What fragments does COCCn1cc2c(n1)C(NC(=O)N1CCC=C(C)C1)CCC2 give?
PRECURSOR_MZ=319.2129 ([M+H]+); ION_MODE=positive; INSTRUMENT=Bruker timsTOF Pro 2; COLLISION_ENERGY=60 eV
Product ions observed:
77.0395	31
79.0551	14
94.0658	39
106.0657	20
119.0612	17
120.0813	19
121.0769	100
131.0612	13
132.0689	21
133.0762	12
147.0924	57
179.1188	37
